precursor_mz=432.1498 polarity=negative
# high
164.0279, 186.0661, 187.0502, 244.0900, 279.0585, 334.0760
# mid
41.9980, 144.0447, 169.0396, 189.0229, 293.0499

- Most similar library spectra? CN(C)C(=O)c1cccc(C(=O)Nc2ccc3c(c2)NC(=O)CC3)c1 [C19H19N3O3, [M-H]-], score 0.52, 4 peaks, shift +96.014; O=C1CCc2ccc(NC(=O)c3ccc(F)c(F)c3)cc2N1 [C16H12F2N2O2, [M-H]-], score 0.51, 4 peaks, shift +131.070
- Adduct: [M-H]-
- Which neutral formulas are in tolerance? C15H24F5N5O2S (0.0 ppm), C23H23N5O2S (-0.4 ppm), C21H25FN3O4P (+0.9 ppm); 83 CHNOPSFCl formulas within 5 ppm
- From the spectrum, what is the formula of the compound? C23H23N5O2S
- Annotated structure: CC(C)(C)CC(=O)Nc1cc(-c2cccs2)nn1-c1nc(=O)cc(-c2ccccc2)[nH]1
- Instrument: Orbitrap ID-X
- CE: NCE 60
